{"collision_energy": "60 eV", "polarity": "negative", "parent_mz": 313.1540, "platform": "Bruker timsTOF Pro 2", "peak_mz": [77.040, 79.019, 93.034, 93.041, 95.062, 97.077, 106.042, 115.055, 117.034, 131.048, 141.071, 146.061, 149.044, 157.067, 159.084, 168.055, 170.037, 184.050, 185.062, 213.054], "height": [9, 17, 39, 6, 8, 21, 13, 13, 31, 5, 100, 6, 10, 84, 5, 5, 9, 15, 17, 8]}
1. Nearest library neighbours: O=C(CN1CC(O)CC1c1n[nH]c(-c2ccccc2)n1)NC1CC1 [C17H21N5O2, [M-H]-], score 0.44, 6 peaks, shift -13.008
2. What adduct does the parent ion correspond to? [M-H]-
3. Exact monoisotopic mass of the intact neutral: 314.1630
4. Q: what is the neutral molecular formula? C18H22N2O3
5. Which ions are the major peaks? 157.067 C11H9O-, 141.071 C11H9-, 93.034 C6H5O-
6. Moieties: amide; primary amine; benzene ring; piperidine; furan
7. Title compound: 1-[5-methyl-4-(phenoxymethyl)furan-2-carbonyl]piperidin-3-amine
8. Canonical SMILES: Cc1oc(C(=O)N2CCCC(N)C2)cc1COc1ccccc1
